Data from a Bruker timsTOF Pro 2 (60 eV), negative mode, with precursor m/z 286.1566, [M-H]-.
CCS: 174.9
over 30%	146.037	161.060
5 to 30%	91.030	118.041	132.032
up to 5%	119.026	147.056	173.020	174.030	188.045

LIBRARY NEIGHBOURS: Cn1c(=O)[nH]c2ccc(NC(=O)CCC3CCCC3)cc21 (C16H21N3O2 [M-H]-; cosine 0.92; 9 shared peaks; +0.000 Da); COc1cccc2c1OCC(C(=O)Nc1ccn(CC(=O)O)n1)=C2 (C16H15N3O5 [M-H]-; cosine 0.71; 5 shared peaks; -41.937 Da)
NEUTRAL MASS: 287.1634
FORMULA: C16H21N3O2
FRAGMENTS: 188.045 C9H6N3O2-; 174.030 C8H4N3O2-; 146.037 C7H4N3O-; 132.032 C7H4N2O-; 118.041 C6H4N3-
SMILES: Cn1c(=O)[nH]c2ccc(NC(=O)C3CCCCCC3)cc21
NAME: N-(3-methyl-2-oxo-2,3-dihydro-1H-1,3-benzodiazol-5-yl)cycloheptanecarboxamide
